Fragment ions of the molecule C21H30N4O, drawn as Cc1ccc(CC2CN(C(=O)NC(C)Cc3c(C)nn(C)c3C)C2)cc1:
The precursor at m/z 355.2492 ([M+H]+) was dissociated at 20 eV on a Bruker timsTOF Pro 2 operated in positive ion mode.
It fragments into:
| m/z | rel. int. |
|---|---|
| 143.086 | 2 |
| 145.102 | 17 |
| 151.124 | 53 |
| 162.128 | 22 |
| 194.130 | 18 |
| 355.250 | 100 |
